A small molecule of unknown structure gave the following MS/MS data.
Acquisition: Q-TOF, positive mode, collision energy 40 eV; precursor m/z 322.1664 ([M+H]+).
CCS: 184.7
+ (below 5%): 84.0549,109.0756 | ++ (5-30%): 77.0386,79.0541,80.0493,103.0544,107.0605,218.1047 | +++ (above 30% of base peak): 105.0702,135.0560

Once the [M+H]+ adduct is accounted for, M = 322.1664 - 1.0073 = 321.1591 Da.
Of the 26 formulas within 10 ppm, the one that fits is C18H19N5O (+0.5 ppm, RDBE 12).
Can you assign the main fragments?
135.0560 C7H7N2O+, loss of C11H13N3
107.0605 C6H7N2+, loss of C12H13N3O
105.0702 C8H9+, loss of C10H11N5O
103.0544 C8H7+, loss of C10H13N5O
79.0541 C6H7+, loss of C12H13N5O
Correct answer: CC(c1ccccc1)n1cc(NC(=O)c2c[nH]nc2C2CC2)cn1 with formula C18H19N5O
